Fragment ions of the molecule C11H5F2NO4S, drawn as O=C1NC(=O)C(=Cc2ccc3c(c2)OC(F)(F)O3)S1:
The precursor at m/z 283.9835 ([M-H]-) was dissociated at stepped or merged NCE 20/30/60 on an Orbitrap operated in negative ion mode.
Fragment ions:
+++ (> 30 %): 41.998 [CNO-]; 212.982 [C9H3F2O2S-]; 283.982 [C11H4F2NO4S-]
++ (5–30 %): 118.996 [C7H3S-]; 134.991 [C7H3OS-]; 137.006; 146.991 [C8H3OS-]; 181.010 [C9H3F2O2-]
